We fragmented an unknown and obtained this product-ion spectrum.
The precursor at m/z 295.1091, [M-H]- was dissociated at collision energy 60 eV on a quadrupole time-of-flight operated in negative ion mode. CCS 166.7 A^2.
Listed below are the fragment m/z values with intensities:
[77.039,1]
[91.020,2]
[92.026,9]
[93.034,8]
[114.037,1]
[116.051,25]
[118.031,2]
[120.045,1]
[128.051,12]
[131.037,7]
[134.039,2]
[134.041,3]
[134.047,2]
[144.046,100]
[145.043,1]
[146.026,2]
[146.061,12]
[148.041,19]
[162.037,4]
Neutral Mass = 296.1161
Precursor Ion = C17H15N2O3-
Fragments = 148.041 C8H6NO2-; 144.046 C9H6NO-; 116.051 C8H6N-
Formula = C17H16N2O3
Rdbe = 11
Groups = amide, lactam, phenol, benzene ring
Smiles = O=C1CC(CNC(=O)c2cccc(O)c2)c2ccccc2N1
Name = 3-hydroxy-N-[(2-oxo-1,2,3,4-tetrahydroquinolin-4-yl)methyl]benzamide
